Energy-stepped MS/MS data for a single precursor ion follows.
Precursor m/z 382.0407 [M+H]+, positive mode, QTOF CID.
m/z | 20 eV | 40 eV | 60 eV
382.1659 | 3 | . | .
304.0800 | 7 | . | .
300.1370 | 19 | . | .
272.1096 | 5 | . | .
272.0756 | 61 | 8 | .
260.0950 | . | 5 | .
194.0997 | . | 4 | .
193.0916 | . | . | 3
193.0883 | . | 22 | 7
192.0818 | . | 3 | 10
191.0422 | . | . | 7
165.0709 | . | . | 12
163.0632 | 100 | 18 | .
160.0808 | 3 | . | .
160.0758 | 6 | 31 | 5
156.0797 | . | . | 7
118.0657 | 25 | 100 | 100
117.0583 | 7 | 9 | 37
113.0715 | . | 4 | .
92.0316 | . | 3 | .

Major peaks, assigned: 118.0657 C8H8N+; 117.0583 C8H7N+
What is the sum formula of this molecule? C16H15NO6S2
Annotated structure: CS(=O)(=O)c1ccccc1S(=O)(=O)N1c2ccccc2CC1C(=O)O
